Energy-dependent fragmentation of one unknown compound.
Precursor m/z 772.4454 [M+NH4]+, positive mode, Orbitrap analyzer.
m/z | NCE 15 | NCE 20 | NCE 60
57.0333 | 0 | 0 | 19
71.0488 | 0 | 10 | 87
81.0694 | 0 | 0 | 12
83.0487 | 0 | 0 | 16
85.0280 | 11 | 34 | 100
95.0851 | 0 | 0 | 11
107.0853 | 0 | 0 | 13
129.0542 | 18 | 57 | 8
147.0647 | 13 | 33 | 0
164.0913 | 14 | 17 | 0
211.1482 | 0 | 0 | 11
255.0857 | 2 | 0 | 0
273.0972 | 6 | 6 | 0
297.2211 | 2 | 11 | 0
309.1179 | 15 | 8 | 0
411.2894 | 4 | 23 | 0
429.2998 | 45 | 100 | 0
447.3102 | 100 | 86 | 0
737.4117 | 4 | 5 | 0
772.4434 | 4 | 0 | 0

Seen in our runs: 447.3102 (C27H43O5+) tops the low-energy scan, 85.0280 (C4H5O2+) tops the high-energy scan.
Q: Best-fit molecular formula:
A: C39H62O14
Q: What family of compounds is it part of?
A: Steroids and steroid derivatives
Q: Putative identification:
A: 25(R)-3
Q: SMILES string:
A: CC1CCC2(OC1)OC1CC3C4CC(=O)C5CC(OC6OC(CO)C(O)C(O)C6OC6OC(C)C(O)C(O)C6O)CCC5(C)C4CCC3(C)C1(O)C2C
